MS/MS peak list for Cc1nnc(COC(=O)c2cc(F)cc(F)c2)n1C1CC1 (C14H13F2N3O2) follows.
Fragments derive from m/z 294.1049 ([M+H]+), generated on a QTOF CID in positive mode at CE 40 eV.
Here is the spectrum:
above 30% of base peak: 136.0874 [C7H10N3+] / 141.0151 [C7H3F2O+]
5-30%: 68.0500 / 78.0345 / 96.0560 [C4H6N3+] / 113.0202 [C6H3F2+]
below 5%: 82.0657 / 95.0607
CCS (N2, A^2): 166.3
